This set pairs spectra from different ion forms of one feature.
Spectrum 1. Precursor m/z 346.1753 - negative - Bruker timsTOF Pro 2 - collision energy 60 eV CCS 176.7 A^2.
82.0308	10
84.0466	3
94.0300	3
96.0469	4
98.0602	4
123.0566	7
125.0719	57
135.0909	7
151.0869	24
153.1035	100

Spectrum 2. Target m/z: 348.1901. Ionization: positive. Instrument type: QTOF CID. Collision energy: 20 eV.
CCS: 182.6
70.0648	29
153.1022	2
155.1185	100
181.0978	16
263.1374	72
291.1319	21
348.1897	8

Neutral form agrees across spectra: 347.1826 from 346.1753 as [M-H]-; 347.1828 from 348.1901 as [M+H]+.
Assigned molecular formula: C16H24F3N3O2
Top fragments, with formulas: from the [M-H]- precursor, 153.1035 C8H13N2O-, 151.0869 C8H11N2O-, 135.0909 C8H11N2-, 125.0719 C6H9N2O-, 123.0566 C6H7N2O-
SMILES: O=C(NC1CC1)C1CCCN1C(=O)NC(C1CCCC1)C(F)(F)F
